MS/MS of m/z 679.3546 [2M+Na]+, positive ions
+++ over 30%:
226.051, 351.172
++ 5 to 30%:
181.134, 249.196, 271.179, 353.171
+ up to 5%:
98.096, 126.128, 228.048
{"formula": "C16H28N2O3S", "precursor_ion": "C32H56N4NaO6S2+", "smiles": "CC(C1CC1)N(C(=O)NC1CCCCC1S(C)(=O)=O)C1CC1", "instrument": "Bruker timsTOF Pro 2", "collision_energy": "60 eV", "ccs": "251.9"}
